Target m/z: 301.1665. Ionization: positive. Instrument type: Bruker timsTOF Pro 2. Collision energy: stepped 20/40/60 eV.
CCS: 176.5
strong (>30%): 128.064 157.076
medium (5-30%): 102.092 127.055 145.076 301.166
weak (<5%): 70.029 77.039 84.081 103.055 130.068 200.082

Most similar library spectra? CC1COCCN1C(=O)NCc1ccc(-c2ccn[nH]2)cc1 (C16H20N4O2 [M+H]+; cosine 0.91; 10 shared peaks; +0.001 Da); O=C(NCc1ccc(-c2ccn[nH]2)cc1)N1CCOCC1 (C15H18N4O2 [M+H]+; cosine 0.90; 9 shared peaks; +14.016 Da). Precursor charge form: [M+H]+. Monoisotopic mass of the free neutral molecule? 300.1586. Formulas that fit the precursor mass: C16H20N4O2 (+2.0 ppm), C13H24ClF3N2 (+4.0 ppm), C12H26ClFN2O3 (-7.9 ppm), C9H25FN6S2 (+8.7 ppm); 25 CHNOPSFCl formulas within 10 ppm. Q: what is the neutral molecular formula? C16H20N4O2. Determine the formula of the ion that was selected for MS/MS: C16H21N4O2+. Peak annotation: 157.076 C10H9N2+, 145.076 C9H9N2+, 102.092 C5H12NO+. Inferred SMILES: CC1CN(C(=O)NCc2ccc(-c3ccn[nH]3)cc2)CCO1.
